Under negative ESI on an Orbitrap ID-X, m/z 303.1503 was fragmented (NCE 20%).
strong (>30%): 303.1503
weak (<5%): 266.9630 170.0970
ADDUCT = [M-H]-
FORMULA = C20H20N2O
SMILES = Cc1[nH]c2ccccc2c1C1CCC(=O)N1Cc1ccccc1
